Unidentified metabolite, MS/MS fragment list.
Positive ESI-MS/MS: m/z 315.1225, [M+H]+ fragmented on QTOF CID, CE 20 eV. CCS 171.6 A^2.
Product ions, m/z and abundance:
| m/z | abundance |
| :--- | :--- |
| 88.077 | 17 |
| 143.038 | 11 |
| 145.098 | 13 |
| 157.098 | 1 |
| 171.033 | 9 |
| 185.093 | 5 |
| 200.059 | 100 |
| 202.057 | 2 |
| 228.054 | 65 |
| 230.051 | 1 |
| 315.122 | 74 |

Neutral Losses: C4H9NO (morpholine) to 228.054
Formula: C13H19ClN4O3
Rdbe: 6
Smiles: Cc1nn(CC(=O)NCC(=O)N2CCOCC2)c(C)c1Cl
Name: 2-(4-chloro-3,5-dimethyl-1H-pyrazol-1-yl)-N-[2-(morpholin-4-yl)-2-oxoethyl]acetamide
